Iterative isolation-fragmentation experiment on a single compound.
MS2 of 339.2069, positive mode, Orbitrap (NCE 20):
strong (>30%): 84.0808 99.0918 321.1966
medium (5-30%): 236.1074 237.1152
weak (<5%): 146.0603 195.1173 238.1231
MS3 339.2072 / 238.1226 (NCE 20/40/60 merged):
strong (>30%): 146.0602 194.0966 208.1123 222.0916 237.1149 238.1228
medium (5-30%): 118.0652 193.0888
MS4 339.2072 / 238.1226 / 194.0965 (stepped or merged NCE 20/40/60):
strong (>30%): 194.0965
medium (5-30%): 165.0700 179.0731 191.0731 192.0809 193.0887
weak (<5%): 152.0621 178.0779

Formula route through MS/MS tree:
C21H27N2O2+, minus C5H11NO gives C16H16NO+, minus C2H4O gives C14H12N+
- Which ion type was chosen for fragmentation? [M+H]+
- Which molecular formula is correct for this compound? C21H26N2O2
- Structure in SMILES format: c1(C(O)(C(=O)NN2CCCCC2)c2cccc(C)c2)cccc(C)c1
